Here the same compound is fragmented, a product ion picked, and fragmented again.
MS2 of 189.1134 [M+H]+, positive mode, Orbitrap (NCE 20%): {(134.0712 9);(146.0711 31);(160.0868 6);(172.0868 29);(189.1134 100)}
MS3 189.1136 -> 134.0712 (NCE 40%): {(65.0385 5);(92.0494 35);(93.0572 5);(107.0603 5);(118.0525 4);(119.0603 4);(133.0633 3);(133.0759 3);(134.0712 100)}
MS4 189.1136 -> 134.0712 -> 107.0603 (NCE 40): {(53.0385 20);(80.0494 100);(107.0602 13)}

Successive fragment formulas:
C10H13N4+ -(C3H5N)-> C7H8N3+ -(CHN)-> C6H7N2+
FORMULA	C10H12N4
SMILES	NC1CN(c2nc3ccccc3[nH]2)C1
NAME	1-(1H-1,3-Benzodiazol-2-yl)azetidin-3-amine
